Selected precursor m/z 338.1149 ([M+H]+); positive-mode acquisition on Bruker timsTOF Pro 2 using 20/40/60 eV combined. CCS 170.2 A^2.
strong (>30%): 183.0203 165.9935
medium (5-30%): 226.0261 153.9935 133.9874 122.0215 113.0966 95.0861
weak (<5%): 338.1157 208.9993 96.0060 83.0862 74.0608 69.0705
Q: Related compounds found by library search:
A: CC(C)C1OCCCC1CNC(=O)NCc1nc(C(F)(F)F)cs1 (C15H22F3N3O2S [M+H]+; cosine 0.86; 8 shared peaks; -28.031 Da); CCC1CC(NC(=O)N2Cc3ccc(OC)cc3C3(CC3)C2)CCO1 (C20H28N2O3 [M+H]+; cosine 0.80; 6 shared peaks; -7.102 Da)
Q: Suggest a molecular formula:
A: C13H18F3N3O2S
Q: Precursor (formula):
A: C13H19F3N3O2S+
Q: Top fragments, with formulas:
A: 183.0203 C5H6F3N2S+; 165.9935 C5H3F3NS+; 95.0861 C7H11+
Q: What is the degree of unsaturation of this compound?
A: 5
Q: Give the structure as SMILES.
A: CC1(C)CC(NC(=O)NCc2nc(C(F)(F)F)cs2)CCO1
Q: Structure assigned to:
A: 1-(2,2-dimethyloxan-4-yl)-3-{[4-(trifluoromethyl)-1,3-thiazol-2-yl]methyl}urea
